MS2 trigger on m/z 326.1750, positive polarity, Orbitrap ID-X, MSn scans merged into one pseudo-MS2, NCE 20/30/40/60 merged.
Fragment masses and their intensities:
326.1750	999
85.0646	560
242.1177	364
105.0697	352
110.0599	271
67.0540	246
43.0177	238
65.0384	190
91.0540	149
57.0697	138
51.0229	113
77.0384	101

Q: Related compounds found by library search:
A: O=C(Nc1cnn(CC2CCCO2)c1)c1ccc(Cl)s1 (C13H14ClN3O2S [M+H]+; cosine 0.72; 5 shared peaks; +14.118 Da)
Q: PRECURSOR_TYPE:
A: [M+H]+
Q: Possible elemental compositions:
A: C20H23NO3 (-0.2 ppm), C18H25F2NS (+0.4 ppm), C12H27N3O5S (+1.8 ppm), C15H23F4NO2 (+3.8 ppm), C13H20FN7O2 (+4.5 ppm); 16 CHNOPSFCl formulas within 5 ppm
Q: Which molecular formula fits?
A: C20H23NO3
Q: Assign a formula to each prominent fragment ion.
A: 242.1177 C15H16NO2+; 110.0599 C6H8NO+; 105.0697 C8H9+; 91.0540 C7H7+; 85.0646 C5H9O+; 67.0540 C5H7+; 65.0384 C5H5+; 43.0177 C2H3O+
Q: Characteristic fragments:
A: 91.0540 = benzyl/tropylium, 77.0384 = phenyl, 57.0697 = butyl cation
Q: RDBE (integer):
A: 10
Q: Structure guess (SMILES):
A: O=C(CCc1ccccc1)Nc1ccc(OCC2CCCO2)cc1
